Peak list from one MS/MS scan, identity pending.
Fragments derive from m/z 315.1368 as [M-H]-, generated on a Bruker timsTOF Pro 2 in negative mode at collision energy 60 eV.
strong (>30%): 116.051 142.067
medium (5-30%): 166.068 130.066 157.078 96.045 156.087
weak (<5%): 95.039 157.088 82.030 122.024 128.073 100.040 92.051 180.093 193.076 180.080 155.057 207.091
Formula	C17H20N2O4
Groups	carboxylic acid; amide; benzene ring; indole
Smiles	CCOC1CC1C(=O)NC(Cc1c[nH]c2ccccc12)C(=O)O
